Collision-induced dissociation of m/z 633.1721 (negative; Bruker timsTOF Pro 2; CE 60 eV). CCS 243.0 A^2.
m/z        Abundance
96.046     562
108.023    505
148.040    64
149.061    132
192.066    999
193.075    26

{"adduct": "[2M-H]-", "formula": "C16H15NO6", "smiles": "CC1Oc2ccccc2OC1C(=O)NCc1ccc(C(=O)O)o1"}
